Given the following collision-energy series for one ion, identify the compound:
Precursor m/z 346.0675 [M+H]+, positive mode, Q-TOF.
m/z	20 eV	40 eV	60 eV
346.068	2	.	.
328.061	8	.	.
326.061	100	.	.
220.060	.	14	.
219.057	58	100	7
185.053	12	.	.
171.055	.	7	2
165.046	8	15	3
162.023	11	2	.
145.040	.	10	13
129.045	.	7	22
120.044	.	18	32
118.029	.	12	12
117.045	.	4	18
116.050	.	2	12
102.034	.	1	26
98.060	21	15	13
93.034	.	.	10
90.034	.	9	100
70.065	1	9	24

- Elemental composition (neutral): C13H13F2N3O4S
- Annotated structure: o1nc(-c2ccccc2OC(F)F)nc1C1CCN(C)S1(=O)=O
